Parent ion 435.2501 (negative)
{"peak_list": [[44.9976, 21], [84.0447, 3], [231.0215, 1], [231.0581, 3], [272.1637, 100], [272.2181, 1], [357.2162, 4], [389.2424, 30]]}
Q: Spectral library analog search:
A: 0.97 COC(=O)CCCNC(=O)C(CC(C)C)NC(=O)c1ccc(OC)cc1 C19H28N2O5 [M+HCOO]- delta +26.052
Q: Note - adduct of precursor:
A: [M+HCOO]-
Q: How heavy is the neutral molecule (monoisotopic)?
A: 390.2519
Q: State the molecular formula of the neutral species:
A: C22H34N2O4
Q: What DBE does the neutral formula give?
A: 7
Q: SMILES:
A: COC(=O)CCCNC(=O)C(CC(C)C)NC(=O)c1ccc(C(C)(C)C)cc1
Q: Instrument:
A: Orbitrap ID-X
Q: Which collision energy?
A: NCE 15
